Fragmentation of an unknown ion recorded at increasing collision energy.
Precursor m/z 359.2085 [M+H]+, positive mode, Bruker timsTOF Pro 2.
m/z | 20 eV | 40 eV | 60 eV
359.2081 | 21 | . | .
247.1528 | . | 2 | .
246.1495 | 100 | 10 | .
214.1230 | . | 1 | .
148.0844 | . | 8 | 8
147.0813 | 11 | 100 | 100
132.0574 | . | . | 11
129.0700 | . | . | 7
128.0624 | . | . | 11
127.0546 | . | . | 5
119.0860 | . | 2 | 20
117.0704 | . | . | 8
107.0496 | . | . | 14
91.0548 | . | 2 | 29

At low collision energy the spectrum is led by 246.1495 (C15H20NO2+); at high energy, 147.0813 (C10H11O+) takes over.
1. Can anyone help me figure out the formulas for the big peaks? 246.1495 C15H20NO2+; 147.0813 C10H11O+; 132.0574 C7H6N3+; 128.0624 C10H8+; 119.0860 C9H11+; 107.0496 C7H7O+; 91.0548 C7H7+
2. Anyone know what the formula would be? C19H26N4O3
3. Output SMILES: CCn1c(C2CC(OC)CN2CCc2ccc3c(c2)CCO3)n[nH]c1=O
